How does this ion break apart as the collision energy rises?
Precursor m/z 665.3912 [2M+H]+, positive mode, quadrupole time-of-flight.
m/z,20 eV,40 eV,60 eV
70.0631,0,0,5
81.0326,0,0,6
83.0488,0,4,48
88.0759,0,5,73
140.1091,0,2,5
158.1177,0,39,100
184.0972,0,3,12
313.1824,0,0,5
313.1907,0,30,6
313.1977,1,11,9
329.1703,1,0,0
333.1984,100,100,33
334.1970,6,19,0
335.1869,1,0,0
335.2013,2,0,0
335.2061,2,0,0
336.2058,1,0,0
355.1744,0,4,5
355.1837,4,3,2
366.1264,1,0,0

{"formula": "C16H26F2N2O3", "smiles": "CC1CN(C(=O)NCC2CCC(F)(F)CC2)CC2(CCOC2)O1"}
